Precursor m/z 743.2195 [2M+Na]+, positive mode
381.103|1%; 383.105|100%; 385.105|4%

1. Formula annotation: C18H20N2O4S
2. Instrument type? Bruker timsTOF Pro 2
3. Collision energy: 20 eV
4. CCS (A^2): 259.7
